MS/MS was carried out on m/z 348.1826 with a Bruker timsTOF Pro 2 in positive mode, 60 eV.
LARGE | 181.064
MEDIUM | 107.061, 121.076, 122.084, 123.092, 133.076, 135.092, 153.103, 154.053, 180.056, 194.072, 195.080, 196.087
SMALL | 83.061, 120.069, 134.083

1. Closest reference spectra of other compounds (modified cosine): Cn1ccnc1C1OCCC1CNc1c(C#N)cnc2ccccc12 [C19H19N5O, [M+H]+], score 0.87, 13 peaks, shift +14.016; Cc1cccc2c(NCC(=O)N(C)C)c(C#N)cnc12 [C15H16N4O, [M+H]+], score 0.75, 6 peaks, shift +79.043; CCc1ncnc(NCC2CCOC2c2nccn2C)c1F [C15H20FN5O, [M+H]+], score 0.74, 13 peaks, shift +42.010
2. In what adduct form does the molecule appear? [M+H]+
3. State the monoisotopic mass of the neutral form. 347.1746
4. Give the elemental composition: C20H21N5O
5. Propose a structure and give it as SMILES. Cc1ccc2ncc(C#N)c(NCC3CCOC3c3nccn3C)c2c1
